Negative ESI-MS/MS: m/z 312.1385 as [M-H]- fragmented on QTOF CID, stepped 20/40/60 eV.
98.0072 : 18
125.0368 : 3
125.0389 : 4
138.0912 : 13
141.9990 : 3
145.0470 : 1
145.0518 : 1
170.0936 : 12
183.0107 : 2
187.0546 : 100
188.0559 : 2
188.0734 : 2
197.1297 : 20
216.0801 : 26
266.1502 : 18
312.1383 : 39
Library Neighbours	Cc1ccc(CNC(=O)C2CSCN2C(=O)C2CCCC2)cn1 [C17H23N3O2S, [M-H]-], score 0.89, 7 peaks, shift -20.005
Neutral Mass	313.1460
Formula	C14H23N3O3S
Name	2-[(3-cyclopentanecarbonyl-1,3-thiazolidin-4-yl)formamido]-N,N-dimethylacetamide
Smiles	CN(C)C(=O)CNC(=O)C1CSCN1C(=O)C1CCCC1
